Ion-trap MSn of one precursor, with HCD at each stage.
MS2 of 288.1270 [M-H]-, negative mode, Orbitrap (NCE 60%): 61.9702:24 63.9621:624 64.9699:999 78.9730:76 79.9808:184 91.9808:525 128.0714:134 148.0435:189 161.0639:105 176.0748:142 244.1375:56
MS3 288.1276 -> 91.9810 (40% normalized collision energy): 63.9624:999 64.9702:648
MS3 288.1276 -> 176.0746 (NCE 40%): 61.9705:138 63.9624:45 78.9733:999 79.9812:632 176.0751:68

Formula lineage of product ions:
C13H22NO4S- -(C12H20O2)-> CH2NO2S-
C13H22NO4S- -(C6H8O2)-> C7H14NO2S-
Q: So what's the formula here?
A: C13H23NO4S
Q: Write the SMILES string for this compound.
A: CC1CN(S(=O)(=O)CC2CCCCC2)CC1C(=O)O
